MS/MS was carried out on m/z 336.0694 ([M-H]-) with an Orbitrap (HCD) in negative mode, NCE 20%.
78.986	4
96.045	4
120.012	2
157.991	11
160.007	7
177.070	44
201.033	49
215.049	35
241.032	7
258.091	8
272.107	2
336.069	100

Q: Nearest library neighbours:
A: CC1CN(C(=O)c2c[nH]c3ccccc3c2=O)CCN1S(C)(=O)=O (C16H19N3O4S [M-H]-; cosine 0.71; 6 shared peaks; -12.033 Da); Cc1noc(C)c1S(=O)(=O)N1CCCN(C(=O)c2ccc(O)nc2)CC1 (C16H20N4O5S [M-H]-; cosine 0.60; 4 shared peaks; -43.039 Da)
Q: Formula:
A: C11H19N3O5S2
Q: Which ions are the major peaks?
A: 215.049 C8H11N2O3S-; 201.033 C7H9N2O3S-; 177.070 C6H13N2O2S-
Q: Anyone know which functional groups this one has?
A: sulfonamide, piperazine
Q: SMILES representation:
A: Cc1cc(CS(=O)(=O)N2CCN(S(C)(=O)=O)C(C)C2)on1
